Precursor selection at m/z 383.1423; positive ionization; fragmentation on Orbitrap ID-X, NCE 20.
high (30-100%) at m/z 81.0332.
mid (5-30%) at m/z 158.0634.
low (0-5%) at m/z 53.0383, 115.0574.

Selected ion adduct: [M+H]+
Chemical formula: C21H22N2O3S
Which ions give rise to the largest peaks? 158.0634 C7H12NOS+; 81.0332 C5H5O+
Degrees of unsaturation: 12
Structure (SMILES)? O=C(c1cc(-c2ccccc2)on1)N1CCC(CSCc2ccco2)CC1
